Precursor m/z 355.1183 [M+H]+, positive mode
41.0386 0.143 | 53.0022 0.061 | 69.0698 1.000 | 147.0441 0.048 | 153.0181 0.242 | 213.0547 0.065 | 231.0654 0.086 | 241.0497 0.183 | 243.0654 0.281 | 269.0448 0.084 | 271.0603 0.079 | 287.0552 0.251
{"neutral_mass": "354.1103", "formula": "C20H18O6", "precursor_ion": "C20H19O6+", "fragments": "287.0552 C15H11O6+, 243.0654 C14H11O4+, 241.0497 C14H9O4+, 153.0181 C7H5O4+, 69.0698 C5H9+", "class": "Phenylpropanoids and polyketides / Isoflavonoids", "smiles": "CC(C)=CCc1cc(-c2coc3cc(O)cc(O)c3c2=O)cc(O)c1O", "name": "Glycyrrhisoflavone", "reported_from": "Glycyrrhiza uralensis, Glycyrrhiza inflata", "instrument": "Orbitrap ID-X", "collision_energy": "NCE 60%"}
